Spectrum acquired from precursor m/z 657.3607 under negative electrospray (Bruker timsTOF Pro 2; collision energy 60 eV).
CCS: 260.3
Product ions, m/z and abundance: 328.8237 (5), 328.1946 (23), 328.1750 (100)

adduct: [2M-H]-
formula: C17H23N5O2
